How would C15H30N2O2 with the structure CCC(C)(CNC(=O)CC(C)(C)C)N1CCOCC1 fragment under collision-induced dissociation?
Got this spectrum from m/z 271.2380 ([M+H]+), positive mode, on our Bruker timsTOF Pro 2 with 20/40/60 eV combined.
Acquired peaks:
69.0704  5 <C5H9+>
71.0862  2 <C5H11+>
86.0968  50 <C5H12N+>
88.0761  21 <C4H10NO+>
99.0810  6 <C6H11O+>
116.1077  2 <C6H14NO+>
184.1704  100 <C11H22NO+>
271.2383  70 <C15H31N2O2+>
